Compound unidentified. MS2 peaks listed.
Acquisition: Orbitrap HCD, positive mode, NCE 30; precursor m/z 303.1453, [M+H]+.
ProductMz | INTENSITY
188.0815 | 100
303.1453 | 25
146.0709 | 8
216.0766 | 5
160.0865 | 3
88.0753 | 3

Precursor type [M+H]+; M(neutral) = 303.1453 - 1.0073 = 302.1380 Da.
How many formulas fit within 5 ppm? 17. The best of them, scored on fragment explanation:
C15H18N4O3 +0.4 ppm, 100%
C7H20ClFN8O2 -0.5 ppm, 90%
C8H24ClN6O2P -2.2 ppm, 93%
C9H19N8O2P +3.9 ppm, 100%
Parsimony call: C15H18N4O3 (+0.4 ppm, RDBE 9) beats C9H19N8O2P, which covers the fragments equally but needs more heteroatom kinds.
Can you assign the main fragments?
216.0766 C11H10N3O2+, loss of morpholine (C4H9NO)
188.0815 C10H10N3O+, loss of C5H9NO2
160.0865 C9H10N3+, loss of C6H9NO3
146.0709 C8H8N3+, loss of C7H11NO3
88.0753 C4H10NO+, loss of C11H9N3O2
Explained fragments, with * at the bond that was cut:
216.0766 *C(=O)C1CN(c2cc(C#N)ccn2)CCO1
188.0815 *C1CN(c2cc(C#N)ccn2)CCO1
160.0865 *CCN(C*)c1cc(C#N)ccn1
88.0753 *N1CCOCC1
Name: 2-[2-(morpholine-4-carbonyl)morpholin-4-yl]pyridine-4-carbonitrile; Formula: C15H18N4O3; SMILES: C1CN(C(=O)C2CN(c3cc(C#N)ccn3)CCO2)CCO1
